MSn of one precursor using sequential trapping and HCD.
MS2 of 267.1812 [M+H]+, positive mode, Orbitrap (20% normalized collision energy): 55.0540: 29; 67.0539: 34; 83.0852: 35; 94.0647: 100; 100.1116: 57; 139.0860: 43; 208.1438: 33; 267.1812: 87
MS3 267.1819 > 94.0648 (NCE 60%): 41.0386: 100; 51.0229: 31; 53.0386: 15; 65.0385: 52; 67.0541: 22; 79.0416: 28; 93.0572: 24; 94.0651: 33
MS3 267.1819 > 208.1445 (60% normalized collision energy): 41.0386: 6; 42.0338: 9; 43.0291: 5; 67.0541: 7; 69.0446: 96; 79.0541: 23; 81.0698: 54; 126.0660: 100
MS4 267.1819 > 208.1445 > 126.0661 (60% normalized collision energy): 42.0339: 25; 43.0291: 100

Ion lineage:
C13H23N4O2+ -(C7H15N3O2)-> C6H8N+
{"formula": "C13H22N4O2", "smiles": "CC(C)CC(O)CNC(=O)Cn1cc(C2CC2)nn1"}
